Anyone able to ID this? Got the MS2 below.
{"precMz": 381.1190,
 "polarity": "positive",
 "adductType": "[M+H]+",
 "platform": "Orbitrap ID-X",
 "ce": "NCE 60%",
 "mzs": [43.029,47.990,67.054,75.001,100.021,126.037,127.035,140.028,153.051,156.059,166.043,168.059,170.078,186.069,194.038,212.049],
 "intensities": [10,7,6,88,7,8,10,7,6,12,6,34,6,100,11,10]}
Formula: C17H18F2N4O2S
Groups: urea, benzene ring, aryl fluoride
Smiles: O=C(Nc1nnc(C2CCOCC2)s1)NC1CC1c1c(F)cccc1F
